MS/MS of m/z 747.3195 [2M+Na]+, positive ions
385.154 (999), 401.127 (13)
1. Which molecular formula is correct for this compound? C19H23FN2O4
2. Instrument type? Bruker timsTOF Pro 2
3. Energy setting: 40 eV
4. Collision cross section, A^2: 261.5
